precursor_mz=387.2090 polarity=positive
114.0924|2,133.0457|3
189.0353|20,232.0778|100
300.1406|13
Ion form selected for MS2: [M+H]+. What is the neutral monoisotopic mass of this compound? 386.2006. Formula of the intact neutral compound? C22H27FN2O3. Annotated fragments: 300.1406 C18H19FNO2+; 232.0778 C13H11FNO2+; 189.0353 C11H6FO2+. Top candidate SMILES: C1CN(CCN(C(=O)c2ccc(-c3ccc(F)cc3)o2)C2CCCC2)CCO1. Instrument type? Bruker timsTOF Pro 2. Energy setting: 40 eV. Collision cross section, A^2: 196.1.
